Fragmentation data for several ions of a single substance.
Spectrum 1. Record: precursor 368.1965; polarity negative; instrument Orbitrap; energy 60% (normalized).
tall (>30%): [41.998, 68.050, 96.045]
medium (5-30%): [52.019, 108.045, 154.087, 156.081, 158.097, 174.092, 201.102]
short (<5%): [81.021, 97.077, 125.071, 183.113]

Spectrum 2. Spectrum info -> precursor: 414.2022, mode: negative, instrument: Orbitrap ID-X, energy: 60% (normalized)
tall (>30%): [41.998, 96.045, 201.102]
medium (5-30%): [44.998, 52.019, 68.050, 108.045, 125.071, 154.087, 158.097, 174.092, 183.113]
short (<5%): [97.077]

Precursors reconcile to 369.2038 from 368.1965 as [M-H]-; 369.2040 from 414.2022 as [M+HCOO]-.
Formula	C21H27N3O3
Fragments	from the [M+HCOO]- precursor, 201.102 C12H13N2O-, 158.097 C11H12N-, 108.045 C6H6NO-, 96.045 C5H6NO-, 41.998 CNO-
Smiles	CCc1cccc2c(CC(=O)N3CCC4(CC3)NC(=O)C(CC)O4)c[nH]c12
